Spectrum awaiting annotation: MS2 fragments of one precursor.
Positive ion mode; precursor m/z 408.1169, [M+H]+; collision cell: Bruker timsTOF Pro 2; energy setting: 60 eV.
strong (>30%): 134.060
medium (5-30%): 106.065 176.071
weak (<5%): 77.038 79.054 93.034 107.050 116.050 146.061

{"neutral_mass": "407.1093", "precursor_ion": "C19H17F3N3O4+", "fragments": "176.071 C10H10NO2+, 134.060 C8H8NO+, 106.065 C7H8N+, 79.054 C6H7+", "formula": "C19H16F3N3O4", "rdbe": "12", "groups": "amide, benzene ring, aryl fluoride", "smiles": "CC(=O)N1CC(C(=O)NCC(=O)Nc2ccc(F)c(F)c2F)Oc2ccccc21"}
